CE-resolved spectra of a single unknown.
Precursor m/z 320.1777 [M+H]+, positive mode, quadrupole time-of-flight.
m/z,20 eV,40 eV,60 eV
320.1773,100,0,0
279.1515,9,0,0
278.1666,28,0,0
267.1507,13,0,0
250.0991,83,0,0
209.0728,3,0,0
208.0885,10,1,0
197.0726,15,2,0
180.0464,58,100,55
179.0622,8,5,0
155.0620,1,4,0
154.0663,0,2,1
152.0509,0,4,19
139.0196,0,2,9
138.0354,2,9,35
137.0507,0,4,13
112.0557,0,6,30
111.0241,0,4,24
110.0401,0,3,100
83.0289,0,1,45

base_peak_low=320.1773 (C17H23FN3O2+); base_peak_high=110.0401 (C6H5FN+)
Question: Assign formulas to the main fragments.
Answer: 278.1666 C15H21FN3O+, 267.1507 C14H20FN2O2+, 250.0991 C12H13FN3O2+, 208.0885 C10H11FN3O+, 197.0726 C9H10FN2O2+, 180.0464 C9H7FNO2+, 152.0509 C8H7FNO+, 138.0354 C7H5FNO+
Question: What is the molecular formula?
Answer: C17H22FN3O2
Question: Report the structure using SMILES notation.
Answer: CC(=O)Nc1ccc(F)c(C(=O)N(CCC#N)CC(C)(C)C)c1
